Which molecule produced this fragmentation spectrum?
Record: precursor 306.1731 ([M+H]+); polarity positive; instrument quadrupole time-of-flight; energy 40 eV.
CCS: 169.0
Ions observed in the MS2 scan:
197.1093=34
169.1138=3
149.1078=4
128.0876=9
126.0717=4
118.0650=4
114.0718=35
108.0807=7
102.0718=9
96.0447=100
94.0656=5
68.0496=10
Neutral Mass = 305.1652
Precursor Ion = C15H21FN5O+
Formula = C15H20FN5O
Groups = secondary amine; tertiary amine; pyrrolidine; pyrimidine
Smiles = Cc1cc(CN2CC(F)CC2CNCc2cncnc2)on1
Name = {[(2S,4S)-4-fluoro-1-[(3-methyl-1,2-oxazol-5-yl)methyl]pyrrolidin-2-yl]methyl}[(pyrimidin-5-yl)methyl]amine
